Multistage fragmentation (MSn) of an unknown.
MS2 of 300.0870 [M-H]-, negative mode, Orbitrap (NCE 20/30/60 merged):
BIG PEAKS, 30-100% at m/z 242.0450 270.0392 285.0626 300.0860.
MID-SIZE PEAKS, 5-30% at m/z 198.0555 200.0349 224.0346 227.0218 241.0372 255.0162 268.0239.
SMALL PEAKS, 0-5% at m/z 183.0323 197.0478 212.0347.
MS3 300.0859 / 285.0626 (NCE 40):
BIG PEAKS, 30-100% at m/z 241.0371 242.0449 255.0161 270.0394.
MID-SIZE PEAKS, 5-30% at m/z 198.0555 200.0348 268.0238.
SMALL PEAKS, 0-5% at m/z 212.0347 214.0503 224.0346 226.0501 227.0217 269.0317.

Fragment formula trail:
C16H14NO5-, minus CH3 gives C15H11NO5-
formula: C16H15NO5
np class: Alkaloids; Anthranilic acid alkaloids; Acridone alkaloids
smiles: COc1cc2c(c(O)c1OC)c(=O)c1cccc(O)c1n2C
name: 1,5-dihydroxy-2,3-dimethoxy-10-methyl-9-acridone
reported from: Pleiospermium alatum, Glycosmis angustifolia, Glycosmis pentaphylla
